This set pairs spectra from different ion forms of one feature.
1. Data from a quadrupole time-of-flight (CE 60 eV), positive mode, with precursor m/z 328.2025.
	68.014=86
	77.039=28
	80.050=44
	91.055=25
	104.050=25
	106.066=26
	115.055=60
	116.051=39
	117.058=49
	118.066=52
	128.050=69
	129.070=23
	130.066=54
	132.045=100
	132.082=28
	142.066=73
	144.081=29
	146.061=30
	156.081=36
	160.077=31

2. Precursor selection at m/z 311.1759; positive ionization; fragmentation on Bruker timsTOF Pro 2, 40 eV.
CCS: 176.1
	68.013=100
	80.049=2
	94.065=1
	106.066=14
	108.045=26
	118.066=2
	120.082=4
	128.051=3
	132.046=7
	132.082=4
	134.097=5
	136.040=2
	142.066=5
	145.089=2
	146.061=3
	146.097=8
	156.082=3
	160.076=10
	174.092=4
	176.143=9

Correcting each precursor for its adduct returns 327.1952 from 328.2025 as [M+H]+; 327.1952 from 311.1759 as [M+H-NH3]+.
{"formula": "C19H25N3O2", "fragments": "from the [M+H]+ precursor, 142.066 C10H8N+; 132.045 C8H6NO+; 117.058 C8H7N+; 115.055 C9H7+; 68.014 C3H2NO+", "smiles": "CCC1(CC)CN(C(=O)c2cc(C(C)(C)N)no2)c2ccccc21"}
